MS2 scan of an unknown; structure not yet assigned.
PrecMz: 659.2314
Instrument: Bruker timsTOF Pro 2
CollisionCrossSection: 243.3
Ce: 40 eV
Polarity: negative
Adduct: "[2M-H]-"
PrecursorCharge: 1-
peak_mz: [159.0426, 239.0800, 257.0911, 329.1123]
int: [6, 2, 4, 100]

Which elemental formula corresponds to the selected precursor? C30H33F6N4O6-. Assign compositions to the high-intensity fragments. 329.1123 C15H16F3N2O3-; 257.0911 C12H12F3N2O-; 159.0426 C8H6F3-. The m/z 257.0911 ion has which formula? C12H12F3N2O-. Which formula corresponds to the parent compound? C15H17F3N2O3. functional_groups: carboxylic acid, lactam, tertiary amine, benzene ring, piperazine, trifluoromethyl. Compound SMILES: O=C(O)CCN1CCN(Cc2ccc(C(F)(F)F)cc2)C(=O)C1.
